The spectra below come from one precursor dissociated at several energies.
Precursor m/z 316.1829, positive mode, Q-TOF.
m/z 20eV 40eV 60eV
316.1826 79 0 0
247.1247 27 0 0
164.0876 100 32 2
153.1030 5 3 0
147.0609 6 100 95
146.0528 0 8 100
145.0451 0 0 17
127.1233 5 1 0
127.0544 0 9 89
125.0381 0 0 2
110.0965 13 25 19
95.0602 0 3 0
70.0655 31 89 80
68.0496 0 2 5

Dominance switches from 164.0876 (C10H11FN+) to 146.0528 (C10H7F+) across the collision energy range.
1. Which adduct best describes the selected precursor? [M+H]+
2. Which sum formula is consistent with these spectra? C18H22FN3O
3. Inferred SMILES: O=C(NCC1CCN1C1CC1)NC1C2Cc3cc(F)ccc3C21
